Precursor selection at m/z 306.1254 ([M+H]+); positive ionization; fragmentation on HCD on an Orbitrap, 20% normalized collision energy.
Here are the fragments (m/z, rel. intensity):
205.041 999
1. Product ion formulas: 205.041 C12H10ClO+
2. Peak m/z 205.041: C12H10ClO+
3. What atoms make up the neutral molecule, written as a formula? C17H20ClNO2
4. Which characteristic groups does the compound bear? secondary amine; benzene ring; furan; aryl chloride
5. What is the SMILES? Cc1c(Cl)cccc1-c1ccc(CNCC2CCCO2)o1
